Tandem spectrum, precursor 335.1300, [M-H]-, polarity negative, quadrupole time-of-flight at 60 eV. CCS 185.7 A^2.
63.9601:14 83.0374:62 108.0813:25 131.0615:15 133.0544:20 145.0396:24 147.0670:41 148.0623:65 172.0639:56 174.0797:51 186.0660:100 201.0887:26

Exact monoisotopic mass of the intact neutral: 336.1368. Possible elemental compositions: C22H16N4 (-0.7 ppm), C14H20N6O2S (+1.3 ppm), C14H17FN6O3 (+7.9 ppm); 61 CHNOPSFCl formulas within 10 ppm. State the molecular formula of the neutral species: C14H20N6O2S. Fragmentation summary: 174.0797 C8H8N5-, 172.0639 C8H6N5-, 148.0623 C6H6N5-, 147.0670 C7H7N4-. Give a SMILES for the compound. Cc1cc(N2CC(S(=O)(=O)NC3CCCC3)C2)n2ncnc2n1.
